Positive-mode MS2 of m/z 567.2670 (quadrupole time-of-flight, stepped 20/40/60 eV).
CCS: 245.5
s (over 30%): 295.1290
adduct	[2M+Na]+
formula	C13H16N6O
